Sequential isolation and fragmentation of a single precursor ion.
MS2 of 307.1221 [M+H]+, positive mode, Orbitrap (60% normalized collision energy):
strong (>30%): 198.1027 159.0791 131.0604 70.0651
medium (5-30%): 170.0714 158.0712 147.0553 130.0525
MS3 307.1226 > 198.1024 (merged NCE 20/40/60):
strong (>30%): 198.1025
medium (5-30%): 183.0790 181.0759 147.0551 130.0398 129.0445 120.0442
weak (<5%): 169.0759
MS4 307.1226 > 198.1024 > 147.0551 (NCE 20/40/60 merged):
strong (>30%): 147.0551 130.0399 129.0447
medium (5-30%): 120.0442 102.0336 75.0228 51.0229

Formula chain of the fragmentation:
C14H19N4O2S+ -(C2H7NO2S)-> C12H12N3+
Question: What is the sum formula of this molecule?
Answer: C14H18N4O2S
Question: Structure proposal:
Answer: CN(C1CCN(c2cnc3ccccc3n2)C1)S(C)(=O)=O
